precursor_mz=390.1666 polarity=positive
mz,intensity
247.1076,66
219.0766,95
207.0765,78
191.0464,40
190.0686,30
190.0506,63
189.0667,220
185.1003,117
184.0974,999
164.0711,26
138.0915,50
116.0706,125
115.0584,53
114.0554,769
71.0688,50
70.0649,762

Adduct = [M+H]+
Neutral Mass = 389.1587
Candidate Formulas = C13H29Cl2N5O4 (-0.9 ppm), C19H23N3O6 (+1.6 ppm), C10H26ClFN9O2P (-6.8 ppm), C13H21F2N9OS (+9.1 ppm); 100 CHNOPSFCl formulas within 10 ppm
Formula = C19H23N3O6
Fragments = 184.0974 C9H14NO3+, 114.0554 C5H8NO2+, 70.0649 C4H8N+
Groups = carboxylic acid; amide; methoxy; benzene ring; pyrrolidine; pyrimidine
Smiles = COc1cc2ncn(CCCC(=O)N3CCCC3C(=O)O)c(=O)c2cc1OC
Instrument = Bruker timsTOF Pro 2
Collision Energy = 60 eV
Ccs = 189.1
